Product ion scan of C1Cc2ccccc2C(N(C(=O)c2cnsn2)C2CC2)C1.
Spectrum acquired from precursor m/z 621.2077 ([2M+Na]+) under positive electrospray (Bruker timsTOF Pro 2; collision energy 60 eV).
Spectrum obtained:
131.086/351(C10H11+) 322.099/1000(C16H17N3NaOS+)
Ion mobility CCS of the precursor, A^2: 231.6
